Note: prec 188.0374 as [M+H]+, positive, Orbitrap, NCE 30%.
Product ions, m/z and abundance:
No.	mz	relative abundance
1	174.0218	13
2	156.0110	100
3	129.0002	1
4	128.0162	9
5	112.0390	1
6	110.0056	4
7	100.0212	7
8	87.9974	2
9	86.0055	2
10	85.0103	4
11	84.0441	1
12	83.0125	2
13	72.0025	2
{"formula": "C7H9NO3S", "smiles": "n1c(COC)sc(C(=O)O)c1C"}
